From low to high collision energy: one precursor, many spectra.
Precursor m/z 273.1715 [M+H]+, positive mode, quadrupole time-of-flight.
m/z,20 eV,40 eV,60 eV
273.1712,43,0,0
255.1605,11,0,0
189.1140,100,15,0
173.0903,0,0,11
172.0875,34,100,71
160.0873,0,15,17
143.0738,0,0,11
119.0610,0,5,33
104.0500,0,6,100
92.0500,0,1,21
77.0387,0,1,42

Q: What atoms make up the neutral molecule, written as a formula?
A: C15H20N4O
Q: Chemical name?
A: 3-methyl-N-[2-(3-phenyl-1H-1,2,4-triazol-5-yl)ethyl]butanamide
Q: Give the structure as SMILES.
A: c1(-c2ccccc2)n[nH]c(CCNC(=O)CC(C)C)n1
